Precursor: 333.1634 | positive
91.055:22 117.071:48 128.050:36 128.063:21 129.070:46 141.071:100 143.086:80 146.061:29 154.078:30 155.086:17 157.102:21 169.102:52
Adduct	[M+H]+
Candidate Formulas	C12H23F3N2O5 (+0.7 ppm), C18H24N2O2S (+0.8 ppm), C16H29O3PS (-4.2 ppm), C20H22F2O2 (-8.0 ppm), C14H20N8S (+8.9 ppm); 51 CHNOPSFCl formulas within 10 ppm
Formula	C18H24N2O2S
Precursor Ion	C18H25N2O2S+
Diagnostic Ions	91.055 = benzyl/tropylium
Smiles	C1OCCC2C1C(c1ccccc1)CN2C(=O)NC1CCSC1
Instrument	Bruker timsTOF Pro 2
Collision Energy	40 eV
Ccs	183.7
